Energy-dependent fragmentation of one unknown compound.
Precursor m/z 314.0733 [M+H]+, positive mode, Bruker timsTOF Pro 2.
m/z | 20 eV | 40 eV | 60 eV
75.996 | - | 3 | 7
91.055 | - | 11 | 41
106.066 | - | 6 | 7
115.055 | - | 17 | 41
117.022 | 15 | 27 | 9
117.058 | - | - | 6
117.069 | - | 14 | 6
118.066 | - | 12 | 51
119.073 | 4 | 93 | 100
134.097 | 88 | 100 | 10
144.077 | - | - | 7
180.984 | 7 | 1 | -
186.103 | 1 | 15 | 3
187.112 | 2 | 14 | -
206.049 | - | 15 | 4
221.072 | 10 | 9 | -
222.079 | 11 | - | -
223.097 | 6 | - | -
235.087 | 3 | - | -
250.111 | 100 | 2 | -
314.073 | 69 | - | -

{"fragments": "134.097 C9H12N+; 119.073 C8H9N+; 118.066 C8H8N+; 117.069 C9H9+; 117.022 C4H6ClN2+; 115.055 C9H7+; 91.055 C7H7+", "formula": "C13H16ClN3O2S", "smiles": "CCc1cccc(C)c1NS(=O)(=O)c1c(Cl)cnn1C"}
